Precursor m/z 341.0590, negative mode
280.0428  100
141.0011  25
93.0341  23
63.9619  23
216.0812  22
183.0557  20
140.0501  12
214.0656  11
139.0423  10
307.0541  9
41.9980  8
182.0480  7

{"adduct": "[M-H]-", "neutral_mass": "342.0674", "formula": "C17H14N2O4S", "fragments": "307.0541 C17H11N2O2S-; 280.0428 C16H10NO2S-; 183.0557 C11H7N2O-; 141.0011 C6H5O2S-; 140.0501 C10H6N-; 63.9619 O2S-; 41.9980 CNO-", "diagnostic_ions": "41.9980 = cyanate", "class": "Benzene and substituted derivatives / Sulfanilides", "name": "oxamflatin", "smiles": "O=C(C=CC#Cc1cccc(NS(=O)(=O)c2ccccc2)c1)NO", "instrument": "Orbitrap ID-X", "collision_energy": "NCE 60%"}
